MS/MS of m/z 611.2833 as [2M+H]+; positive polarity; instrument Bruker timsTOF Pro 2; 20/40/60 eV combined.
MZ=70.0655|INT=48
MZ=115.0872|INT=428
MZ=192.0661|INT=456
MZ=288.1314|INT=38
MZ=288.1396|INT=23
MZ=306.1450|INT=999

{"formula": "C15H19N3O4", "smiles": "CCC(=O)Nc1ccc(O)c(C(=O)NC2CCCNC2=O)c1"}
